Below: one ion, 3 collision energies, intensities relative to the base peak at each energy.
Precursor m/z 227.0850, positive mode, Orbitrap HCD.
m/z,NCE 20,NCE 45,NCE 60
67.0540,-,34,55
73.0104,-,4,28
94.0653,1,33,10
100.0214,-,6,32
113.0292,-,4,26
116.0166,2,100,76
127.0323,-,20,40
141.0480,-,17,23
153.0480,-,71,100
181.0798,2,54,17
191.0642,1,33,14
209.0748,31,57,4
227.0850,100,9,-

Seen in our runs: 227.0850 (C10H15N2O2S+) tops the low-energy scan, 153.0480 (C7H9N2S+) tops the high-energy scan.
adduct: [M+H]+
fragments: 209.0748 C10H13N2OS+; 191.0642 C10H11N2S+; 181.0798 C9H13N2S+; 153.0480 C7H9N2S+; 141.0480 C6H9N2S+; 127.0323 C5H7N2S+; 100.0214 C4H6NS+; 94.0653 C6H8N+
formula: C10H14N2O2S
smiles: c1(N2CCCC(C(=O)O)C2)nc(C)cs1
